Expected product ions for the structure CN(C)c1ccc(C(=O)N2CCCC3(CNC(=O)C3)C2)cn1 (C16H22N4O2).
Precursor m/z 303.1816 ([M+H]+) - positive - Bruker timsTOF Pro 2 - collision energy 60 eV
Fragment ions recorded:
"mz","Relative intensity (%)"
"77.039","3"
"78.034","4"
"79.042","13"
"80.050","10"
"84.045","2"
"92.050","8"
"93.057","9"
"94.066","64"
"104.050","3"
"105.045","2"
"106.053","13"
"121.077","13"
"122.084","3"
"127.088","2"
"135.056","9"
"149.072","100"
CCS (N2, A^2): 170.3
